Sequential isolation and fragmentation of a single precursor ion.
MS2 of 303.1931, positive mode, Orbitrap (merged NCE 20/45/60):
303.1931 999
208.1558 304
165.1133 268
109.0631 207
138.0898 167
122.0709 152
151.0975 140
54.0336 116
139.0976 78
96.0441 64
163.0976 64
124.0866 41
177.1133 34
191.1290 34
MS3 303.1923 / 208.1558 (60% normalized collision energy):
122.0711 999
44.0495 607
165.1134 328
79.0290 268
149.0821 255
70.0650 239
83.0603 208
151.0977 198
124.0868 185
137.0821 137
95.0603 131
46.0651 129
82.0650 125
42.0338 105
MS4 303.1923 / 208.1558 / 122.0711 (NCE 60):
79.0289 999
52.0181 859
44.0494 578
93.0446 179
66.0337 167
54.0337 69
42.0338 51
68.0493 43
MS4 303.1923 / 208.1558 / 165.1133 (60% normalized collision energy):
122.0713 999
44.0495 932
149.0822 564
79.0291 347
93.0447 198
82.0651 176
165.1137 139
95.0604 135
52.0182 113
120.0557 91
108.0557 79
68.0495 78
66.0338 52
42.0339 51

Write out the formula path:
C15H23N6O+, minus C5H5NO gives C10H18N5+, minus C4H10N2 gives C6H8N3+
C15H23N6O+, minus C5H5NO gives C10H18N5+, minus C2H5N gives C8H13N4+
adduct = [M+H]+
formula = C15H22N6O
smiles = Cc1oncc1CN1CCN(c2ccc(N(C)C)nn2)CC1
